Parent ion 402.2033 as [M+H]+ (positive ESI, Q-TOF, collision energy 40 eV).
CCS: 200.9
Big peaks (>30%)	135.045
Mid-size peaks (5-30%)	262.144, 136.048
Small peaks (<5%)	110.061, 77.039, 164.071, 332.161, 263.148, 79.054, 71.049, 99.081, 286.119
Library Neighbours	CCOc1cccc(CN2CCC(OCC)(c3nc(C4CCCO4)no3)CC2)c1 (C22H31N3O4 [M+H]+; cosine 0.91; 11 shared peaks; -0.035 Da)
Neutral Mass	401.1951
Formula	C21H27N3O5
Fragments	262.144 C15H20NO3+; 135.045 C8H7O2+; 110.061 C6H8NO+
Diagnostic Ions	77.039 = phenyl
Smiles	O1COc2cccc(CN3CCC(OCC)(c4nc(C5CCCO5)no4)CC3)c21
